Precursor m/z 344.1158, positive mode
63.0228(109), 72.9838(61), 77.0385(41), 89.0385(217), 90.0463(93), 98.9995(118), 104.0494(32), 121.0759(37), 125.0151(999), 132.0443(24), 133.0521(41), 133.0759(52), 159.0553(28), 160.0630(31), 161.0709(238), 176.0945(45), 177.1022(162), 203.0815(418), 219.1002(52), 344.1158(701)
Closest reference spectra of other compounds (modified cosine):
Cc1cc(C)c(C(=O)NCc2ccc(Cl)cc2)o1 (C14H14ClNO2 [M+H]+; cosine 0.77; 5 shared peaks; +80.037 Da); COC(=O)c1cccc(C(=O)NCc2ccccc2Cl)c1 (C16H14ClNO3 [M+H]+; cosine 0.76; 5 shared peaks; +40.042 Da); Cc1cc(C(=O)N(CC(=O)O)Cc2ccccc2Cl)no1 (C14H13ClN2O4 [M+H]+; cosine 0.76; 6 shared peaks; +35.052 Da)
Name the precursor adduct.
[M+H]+
Possible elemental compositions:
C13H23F2NO3S2 (-0.6 ppm), C18H18ClN3O2 (-0.7 ppm), C13H18ClF4N3O (+3.1 ppm), C11H15ClFN9O (+3.8 ppm), C15H19ClFN3O3 (-4.0 ppm); 30 CHNOPSFCl formulas within 5 ppm
Chemical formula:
C18H18ClN3O2
What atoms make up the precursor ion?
C18H19ClN3O2+
Which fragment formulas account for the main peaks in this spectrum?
203.0815 C11H11N2O2+; 161.0709 C9H9N2O+; 125.0151 C7H6Cl+
RDBE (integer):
11
Propose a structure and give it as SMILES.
c1(NC(=O)NCc2ccc(Cl)cc2)ccc2c(c1)CCC(=O)N2C
Instrument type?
Orbitrap ID-X, MSn scans merged into one pseudo-MS2
CE:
NCE 20/30/40/60 merged
